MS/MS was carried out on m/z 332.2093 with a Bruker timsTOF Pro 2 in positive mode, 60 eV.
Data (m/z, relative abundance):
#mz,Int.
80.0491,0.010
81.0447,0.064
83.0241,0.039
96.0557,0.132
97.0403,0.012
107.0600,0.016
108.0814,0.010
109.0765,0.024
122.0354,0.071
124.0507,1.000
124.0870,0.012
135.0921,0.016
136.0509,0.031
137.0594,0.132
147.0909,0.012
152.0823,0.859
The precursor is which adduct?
[M+H]+
Q: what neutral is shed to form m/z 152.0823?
C10H16N2O
Based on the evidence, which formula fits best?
C17H25N5O2
Which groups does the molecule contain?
amide; pyrazole
Structural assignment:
CCc1cc(NC(=O)C2CCCOC2c2cnn(CC)c2)n(C)n1
